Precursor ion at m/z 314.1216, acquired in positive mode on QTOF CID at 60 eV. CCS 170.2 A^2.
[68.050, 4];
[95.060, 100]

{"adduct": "[M+H]+", "neutral_mass": "313.1139", "formula": "C16H13F2N5", "fragments": "95.060 C5H7N2+", "name": "6,8-difluoro-4-{methyl[(1-methyl-1H-pyrazol-4-yl)methyl]amino}quinoline-3-carbonitrile", "smiles": "CN(Cc1cnn(C)c1)c1c(C#N)cnc2c(F)cc(F)cc12"}
